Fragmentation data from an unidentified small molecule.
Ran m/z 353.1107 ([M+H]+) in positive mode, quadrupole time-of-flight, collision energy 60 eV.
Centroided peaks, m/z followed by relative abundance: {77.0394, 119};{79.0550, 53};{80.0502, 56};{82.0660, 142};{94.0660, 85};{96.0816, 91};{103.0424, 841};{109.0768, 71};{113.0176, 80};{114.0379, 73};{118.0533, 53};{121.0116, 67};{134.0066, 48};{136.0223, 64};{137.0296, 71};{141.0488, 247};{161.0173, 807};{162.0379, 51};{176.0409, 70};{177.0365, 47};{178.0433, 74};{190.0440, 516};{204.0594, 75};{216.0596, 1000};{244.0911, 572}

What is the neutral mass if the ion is [M+H]+? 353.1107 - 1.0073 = 352.1034 Da.
Elemental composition C15H20N4O2S2 (+1.9 ppm, RDBE 8), picked from 108 formulas within 10 ppm.
Peak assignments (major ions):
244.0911 C13H14N3S+, loss of C2H7NO2S
216.0596 C11H10N3S+, loss of C4H11NO2S
190.0440 C9H8N3S+, loss of C6H13NO2S
161.0173 C8H5N2S+, loss of C7H16N2O2S
96.0816 C6H10N+, loss of C9H11N3O2S2
82.0660 C5H8N+, loss of C10H13N3O2S2
77.0394 C6H5+, loss of C9H16N4O2S2; phenyl
These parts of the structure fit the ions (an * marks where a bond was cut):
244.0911 *C1CCCN(c2nnc(-c3ccccc3)s2)C1
161.0173 *c1nnc(-c2ccccc2)s1
96.0816 *CC1CCCN(*)C1
82.0660 *C1CCCN(*)C1
Match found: C15H20N4O2S2 / C(NS(C)(=O)=O)C1CCCN(c2nnc(-c3ccccc3)s2)C1
